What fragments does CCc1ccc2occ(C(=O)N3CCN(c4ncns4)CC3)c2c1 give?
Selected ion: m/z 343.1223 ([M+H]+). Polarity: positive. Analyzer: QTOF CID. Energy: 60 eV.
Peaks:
91.0552	22	C7H7+
102.0471	11	C8H6+
115.0550	41	C9H7+
117.0707	12	C9H9+
130.0422	43	C4H8N3S+
158.0372	13
173.0604	100	C11H9O2+
Collision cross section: 182.5
